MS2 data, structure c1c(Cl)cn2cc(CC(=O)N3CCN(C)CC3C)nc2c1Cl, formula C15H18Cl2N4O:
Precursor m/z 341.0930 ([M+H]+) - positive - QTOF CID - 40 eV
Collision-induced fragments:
72.081 77 C4H10N+
98.097 41 C6H12N+
113.108 50 C6H13N2+
115.123 459 C6H15N2+
121.029 80
172.967 50
178.050 54
198.983 728 C8H5Cl2N2+
226.978 999 C9H5Cl2N2O+
CCS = 176.1
